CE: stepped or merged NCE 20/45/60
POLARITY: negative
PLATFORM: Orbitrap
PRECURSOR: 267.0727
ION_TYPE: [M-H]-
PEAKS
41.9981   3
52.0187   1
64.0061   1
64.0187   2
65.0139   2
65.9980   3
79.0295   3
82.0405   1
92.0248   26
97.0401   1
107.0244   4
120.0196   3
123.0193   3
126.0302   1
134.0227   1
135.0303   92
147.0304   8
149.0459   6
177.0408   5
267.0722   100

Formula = C10H12N4O5
Fragments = 177.0408 C7H5N4O2-; 120.0196 C5H2N3O-
Smiles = c1nn(C2OC(CO)C(O)C2O)c2ncnc(O)c12
